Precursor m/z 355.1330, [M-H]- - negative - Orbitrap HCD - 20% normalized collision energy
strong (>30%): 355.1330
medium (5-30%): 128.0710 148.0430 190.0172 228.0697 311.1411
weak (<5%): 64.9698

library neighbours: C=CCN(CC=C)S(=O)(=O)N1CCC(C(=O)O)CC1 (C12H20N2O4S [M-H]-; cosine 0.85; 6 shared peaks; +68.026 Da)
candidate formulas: C15H26ClFO6 (+0.2 ppm), C10H22F5N4O2P (+0.6 ppm), C16H24N2O5S (-0.9 ppm), C11H23Cl2FN8 (-1.1 ppm); 40 CHNOPSFCl formulas within 5 ppm
formula: C16H24N2O5S
precursor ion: C16H23N2O5S-
fragments: 311.1411 C15H23N2O3S-; 228.0697 C10H14NO3S-; 190.0172 C6H8NO4S-; 148.0430 C5H10NO2S-; 128.0710 C6H10NO2-
smiles: COCCN(Cc1ccccc1)S(=O)(=O)N1CCC(C(=O)O)CC1
